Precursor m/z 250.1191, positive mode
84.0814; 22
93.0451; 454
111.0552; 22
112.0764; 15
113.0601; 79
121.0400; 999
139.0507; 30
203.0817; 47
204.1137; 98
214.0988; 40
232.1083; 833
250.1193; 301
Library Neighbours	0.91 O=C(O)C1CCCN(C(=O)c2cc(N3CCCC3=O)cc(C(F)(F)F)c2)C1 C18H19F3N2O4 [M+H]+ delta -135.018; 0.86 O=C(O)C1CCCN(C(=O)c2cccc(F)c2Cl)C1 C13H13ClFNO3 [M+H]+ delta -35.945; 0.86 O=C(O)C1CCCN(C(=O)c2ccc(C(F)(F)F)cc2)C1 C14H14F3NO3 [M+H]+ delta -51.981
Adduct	[M+H]+
Formula	C12H15N3O3
Precursor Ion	C12H16N3O3+
Smiles	Cc1cnc(C(=O)N2CCCC(C(=O)O)C2)cn1
Name	1-(5-methylpyrazine-2-carbonyl)piperidine-3-carboxylic acid
Instrument	Bruker timsTOF Pro 2
Collision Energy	20 eV
Ccs	152.8
